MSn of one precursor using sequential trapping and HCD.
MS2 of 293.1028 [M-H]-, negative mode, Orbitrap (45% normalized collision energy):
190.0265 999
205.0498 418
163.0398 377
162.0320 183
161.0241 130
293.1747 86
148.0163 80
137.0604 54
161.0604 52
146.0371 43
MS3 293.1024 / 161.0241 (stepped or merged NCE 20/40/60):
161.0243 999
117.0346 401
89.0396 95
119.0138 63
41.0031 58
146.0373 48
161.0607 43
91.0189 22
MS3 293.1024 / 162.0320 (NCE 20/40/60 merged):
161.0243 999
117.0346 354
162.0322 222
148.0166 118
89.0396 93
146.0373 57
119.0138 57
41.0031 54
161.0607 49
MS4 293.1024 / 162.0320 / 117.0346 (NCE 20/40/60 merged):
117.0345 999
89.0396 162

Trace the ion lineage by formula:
C15H17O6-, minus C6H12O3 gives C9H5O3-
C15H17O6-, minus C6H11O3 gives C9H6O3-, minus CHO2 gives C8H5O-
Question: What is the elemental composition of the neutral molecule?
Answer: C15H18O6
Question: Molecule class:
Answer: Phenylpropanoids and polyketides > Isocoumarins and derivatives
Question: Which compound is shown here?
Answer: 3-(2,4-dihydroxypentyl)-8-hydroxy-6-methoxyisochromen-1-one
Question: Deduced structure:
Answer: COc1cc(O)c2c(=O)oc(CC(O)CC(C)O)cc2c1
